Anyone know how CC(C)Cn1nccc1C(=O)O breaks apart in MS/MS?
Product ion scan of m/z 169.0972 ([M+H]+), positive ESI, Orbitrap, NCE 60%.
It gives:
S (> 30 %): [95.024]
M (5–30 %): [41.039 / 57.070 / 113.035]
W (≤ 5 %): [67.018]
